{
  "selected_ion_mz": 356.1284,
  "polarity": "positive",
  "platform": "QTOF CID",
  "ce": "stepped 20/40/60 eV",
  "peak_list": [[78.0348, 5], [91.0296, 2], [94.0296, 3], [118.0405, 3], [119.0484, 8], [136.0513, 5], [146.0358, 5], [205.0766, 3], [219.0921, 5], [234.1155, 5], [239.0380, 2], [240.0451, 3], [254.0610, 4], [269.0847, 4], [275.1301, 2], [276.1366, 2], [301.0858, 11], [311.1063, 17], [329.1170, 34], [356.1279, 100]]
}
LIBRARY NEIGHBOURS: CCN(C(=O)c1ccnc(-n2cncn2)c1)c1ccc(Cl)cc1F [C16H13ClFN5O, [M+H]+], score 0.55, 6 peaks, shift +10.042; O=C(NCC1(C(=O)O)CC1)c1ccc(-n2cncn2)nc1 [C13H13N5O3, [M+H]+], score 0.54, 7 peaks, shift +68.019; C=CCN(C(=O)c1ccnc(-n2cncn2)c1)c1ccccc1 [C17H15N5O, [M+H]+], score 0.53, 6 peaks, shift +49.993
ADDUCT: [M+H]+
CANDIDATE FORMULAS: C18H20F3NOS (-1.8 ppm), C13H26NO6PS (-2.0 ppm), C18H18ClN5O (+3.2 ppm), C21H16F3NO (+7.7 ppm), C19H21N3S2 (+9.7 ppm); 79 CHNOPSFCl formulas within 10 ppm
FORMULA: C18H18ClN5O
FRAGMENTS: 269.0847 C16H14ClN2+, 234.1155 C16H14N2+, 78.0348 C5H4N+
SMILES: CCc1ccc(Cl)c(CC)c1NC(=O)c1ccnc(-n2cncn2)c1
